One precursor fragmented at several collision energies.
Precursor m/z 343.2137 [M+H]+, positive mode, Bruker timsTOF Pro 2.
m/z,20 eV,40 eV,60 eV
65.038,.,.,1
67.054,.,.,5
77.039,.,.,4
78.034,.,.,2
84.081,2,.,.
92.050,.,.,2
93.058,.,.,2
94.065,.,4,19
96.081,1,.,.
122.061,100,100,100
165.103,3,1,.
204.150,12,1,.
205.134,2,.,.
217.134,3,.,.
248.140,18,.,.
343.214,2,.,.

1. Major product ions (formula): 248.140 C13H18N3O2+; 204.150 C12H18N3+; 122.061 C7H8NO+; 94.065 C6H8N+
2. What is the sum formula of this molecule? C19H26N4O2
3. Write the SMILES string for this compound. Cc1ccc(C(=O)NCCN(C(=O)c2ccc(C)n2C)C2CC2)n1C
4. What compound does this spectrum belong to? N-cyclopropyl-N-{2-[(1,5-dimethyl-1H-pyrrol-2-yl)formamido]ethyl}-1,5-dimethyl-1H-pyrrole-2-carboxamide
